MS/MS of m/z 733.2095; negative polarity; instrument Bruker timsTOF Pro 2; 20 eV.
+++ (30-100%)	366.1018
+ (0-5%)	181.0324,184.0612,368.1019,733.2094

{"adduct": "[2M-H]-", "formula": "C17H21NO6S", "fragments": "366.1018 C17H20NO6S-, 184.0612 C8H10NO4-, 181.0324 C9H9O2S-", "rdbe": "8", "smiles": "c1cc2c(cc1S(=O)(=O)CCC(=O)N1CCOCC1C(=O)O)CCC2", "name": "4-[3-(2,3-dihydro-1H-indene-5-sulfonyl)propanoyl]morpholine-3-carboxylic acid"}
